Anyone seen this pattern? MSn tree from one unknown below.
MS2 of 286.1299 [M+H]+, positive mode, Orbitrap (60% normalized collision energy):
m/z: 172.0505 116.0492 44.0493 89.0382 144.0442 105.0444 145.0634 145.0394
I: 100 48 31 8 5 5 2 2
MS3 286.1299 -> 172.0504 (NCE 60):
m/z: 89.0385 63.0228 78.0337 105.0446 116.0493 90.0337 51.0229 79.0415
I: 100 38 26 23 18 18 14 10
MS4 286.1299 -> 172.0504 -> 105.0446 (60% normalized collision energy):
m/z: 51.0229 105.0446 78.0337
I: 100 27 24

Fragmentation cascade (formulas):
C14H16N5O2+ -(C5H10N2O)-> C9H6N3O+ -(C3HNO)-> C6H5N2+
1. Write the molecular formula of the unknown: C14H15N5O2
2. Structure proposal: O=C1CN(C(=O)c2cn[nH]c2-c2ccncc2)CCCN1
